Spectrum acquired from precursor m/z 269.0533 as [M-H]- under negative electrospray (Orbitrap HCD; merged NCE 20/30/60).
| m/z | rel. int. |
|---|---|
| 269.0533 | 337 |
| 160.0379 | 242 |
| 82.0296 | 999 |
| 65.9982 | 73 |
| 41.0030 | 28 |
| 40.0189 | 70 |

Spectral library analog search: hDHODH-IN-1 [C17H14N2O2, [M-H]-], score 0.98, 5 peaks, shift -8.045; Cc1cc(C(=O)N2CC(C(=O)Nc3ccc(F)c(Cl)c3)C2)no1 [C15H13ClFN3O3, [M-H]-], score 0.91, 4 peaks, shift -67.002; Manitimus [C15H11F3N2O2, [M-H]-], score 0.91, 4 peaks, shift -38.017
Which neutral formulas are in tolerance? C8H16FN2O3PS (+0.9 ppm), C17H12ClF (-2.1 ppm), C12H9F3N2O2 (-3.8 ppm); 17 CHNOPSFCl formulas within 5 ppm
Deduce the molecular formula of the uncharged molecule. C12H9F3N2O2
Formula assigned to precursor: C12H8F3N2O2-
Fragment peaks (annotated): 160.0379 C7H5F3N-; 82.0296 C4H4NO-; 65.9982 C3NO-; 40.0189 C2H2N-
How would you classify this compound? Benzenoids > Benzene and substituted derivatives > Anilides
Structure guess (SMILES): Cc1oncc1C(=O)Nc1ccc(C(F)(F)F)cc1
Identity: leflunomide
